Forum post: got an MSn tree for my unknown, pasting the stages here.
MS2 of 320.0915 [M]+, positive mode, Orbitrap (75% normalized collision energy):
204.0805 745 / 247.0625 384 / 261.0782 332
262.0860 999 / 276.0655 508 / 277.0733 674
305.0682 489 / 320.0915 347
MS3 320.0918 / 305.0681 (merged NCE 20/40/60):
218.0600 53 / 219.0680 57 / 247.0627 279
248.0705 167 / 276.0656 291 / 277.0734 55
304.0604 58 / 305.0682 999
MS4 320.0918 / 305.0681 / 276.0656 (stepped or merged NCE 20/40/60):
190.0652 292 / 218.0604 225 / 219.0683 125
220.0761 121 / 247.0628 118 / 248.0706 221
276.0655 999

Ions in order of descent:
C19H14NO4+, minus CH3 gives C18H11NO4+, minus CHO gives C17H10NO3+
formula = C19H14NO4+
smiles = c12cc3c(cc1c[n+]1c(c2)-c2cc4c(cc2CC1)OCO4)OCO3
name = Pseudocoptisine
